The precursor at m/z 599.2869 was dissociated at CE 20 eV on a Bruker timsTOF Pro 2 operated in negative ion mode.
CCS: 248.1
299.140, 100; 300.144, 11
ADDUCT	[2M-H]-
FORMULA	C17H20N2O3
FRAGMENTS	299.140 C17H19N2O3-
RDBE	9
